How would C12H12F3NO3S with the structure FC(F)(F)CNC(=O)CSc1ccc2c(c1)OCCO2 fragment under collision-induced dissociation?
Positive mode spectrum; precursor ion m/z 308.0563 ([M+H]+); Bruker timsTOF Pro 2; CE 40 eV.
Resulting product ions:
MZ                  relative abundance  Annotation
===========================================================
93.0338             0.03                C6H5O+
100.0369            0.05                C2H5F3N+
109.0110            0.04                C6H5S+
136.0521            0.10                C8H8O2+
137.0058            0.04                C7H5OS+
137.0601            0.80                C8H9O2+
167.0165            0.12                C8H7O2S+
168.0228            0.08
181.0325            1.00
183.0295            0.07
